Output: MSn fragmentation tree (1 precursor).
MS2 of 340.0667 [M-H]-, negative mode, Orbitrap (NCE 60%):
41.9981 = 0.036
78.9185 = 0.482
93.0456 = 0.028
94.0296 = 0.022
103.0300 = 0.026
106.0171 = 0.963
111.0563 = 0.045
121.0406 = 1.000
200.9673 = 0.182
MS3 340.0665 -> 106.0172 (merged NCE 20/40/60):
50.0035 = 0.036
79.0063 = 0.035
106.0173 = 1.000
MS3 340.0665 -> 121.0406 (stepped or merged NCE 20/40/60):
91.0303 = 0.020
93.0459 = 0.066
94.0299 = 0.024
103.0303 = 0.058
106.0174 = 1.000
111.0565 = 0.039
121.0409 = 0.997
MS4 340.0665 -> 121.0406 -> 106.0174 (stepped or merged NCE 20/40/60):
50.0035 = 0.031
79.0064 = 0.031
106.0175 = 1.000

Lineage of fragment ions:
C14H19BrN3O2- -(C8H14BrNO)-> C6H5N2O- -(CH3)-> C5H2N2O-
Formula: C14H20BrN3O2
Smiles: CC(C)C1(CNC(=O)Nc2cc(=O)n(C)cc2Br)CC1
Name: 1-(5-bromo-1-methyl-2-oxo-1,2-dihydropyridin-4-yl)-3-{[1-(propan-2-yl)cyclopropyl]methyl}urea
